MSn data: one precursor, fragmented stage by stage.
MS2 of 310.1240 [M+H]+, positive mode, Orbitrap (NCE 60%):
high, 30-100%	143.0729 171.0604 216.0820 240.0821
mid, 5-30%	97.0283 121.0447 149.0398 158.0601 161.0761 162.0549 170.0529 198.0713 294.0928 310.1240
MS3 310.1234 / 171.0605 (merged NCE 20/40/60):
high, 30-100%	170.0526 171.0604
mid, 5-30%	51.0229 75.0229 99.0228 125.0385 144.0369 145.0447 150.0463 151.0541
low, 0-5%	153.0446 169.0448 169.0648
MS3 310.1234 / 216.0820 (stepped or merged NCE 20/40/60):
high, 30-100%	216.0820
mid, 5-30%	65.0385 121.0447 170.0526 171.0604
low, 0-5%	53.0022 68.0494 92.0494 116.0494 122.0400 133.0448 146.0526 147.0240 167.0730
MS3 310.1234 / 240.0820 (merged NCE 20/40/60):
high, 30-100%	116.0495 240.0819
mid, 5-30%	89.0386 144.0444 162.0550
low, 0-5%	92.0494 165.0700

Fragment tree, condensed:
C19H17FNO2+, minus C6H6O gives C13H11FNO+
{"formula": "C19H16FNO2", "smiles": "CCc1c(O)cc(-c2ccc(F)cc2)n(-c2ccccc2)c1=O"}
